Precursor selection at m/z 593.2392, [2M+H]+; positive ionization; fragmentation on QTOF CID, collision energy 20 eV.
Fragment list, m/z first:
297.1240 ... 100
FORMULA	C17H16N2O3
PRECURSOR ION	C34H33N4O6+
FRAGMENTS	297.1240 C17H17N2O3+
